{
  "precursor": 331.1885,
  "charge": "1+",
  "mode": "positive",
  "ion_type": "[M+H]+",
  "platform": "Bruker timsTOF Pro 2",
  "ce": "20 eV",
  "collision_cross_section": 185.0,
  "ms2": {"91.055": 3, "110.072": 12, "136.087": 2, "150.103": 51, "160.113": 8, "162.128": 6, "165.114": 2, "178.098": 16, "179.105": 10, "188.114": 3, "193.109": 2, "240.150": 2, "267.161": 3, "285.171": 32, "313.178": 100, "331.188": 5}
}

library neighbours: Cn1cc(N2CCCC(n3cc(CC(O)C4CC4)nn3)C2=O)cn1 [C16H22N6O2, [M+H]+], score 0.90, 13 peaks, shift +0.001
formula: C16H22N6O2
fragments: 313.178 C16H21N6O+; 178.098 C9H12N3O+; 150.103 C8H12N3+
smiles: Cn1ccc(N2CCCC(n3cc(CC(O)C4CC4)nn3)C2=O)n1
